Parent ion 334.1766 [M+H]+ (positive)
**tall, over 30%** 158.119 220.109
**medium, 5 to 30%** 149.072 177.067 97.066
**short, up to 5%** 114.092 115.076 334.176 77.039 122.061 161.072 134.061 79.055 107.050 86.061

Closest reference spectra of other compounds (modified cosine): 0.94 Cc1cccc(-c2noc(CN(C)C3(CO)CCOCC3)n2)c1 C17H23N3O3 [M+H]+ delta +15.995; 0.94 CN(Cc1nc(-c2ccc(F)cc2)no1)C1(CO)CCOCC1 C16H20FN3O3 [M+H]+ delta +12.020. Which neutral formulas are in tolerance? C17H23N3O4 (+1.4 ppm), C15H28FN3S2 (-4.6 ppm), C12H23F4N3O3 (+5.3 ppm), C15H22F3N3O2 (+8.7 ppm); 31 CHNOPSFCl formulas within 10 ppm. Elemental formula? C17H23N3O4. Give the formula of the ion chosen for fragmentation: C17H24N3O4+. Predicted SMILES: COc1ccc(-c2noc(CN(C)C3(CO)CCOCC3)n2)cc1. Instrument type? Bruker timsTOF Pro 2. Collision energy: 20/40/60 eV combined. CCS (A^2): 185.3.
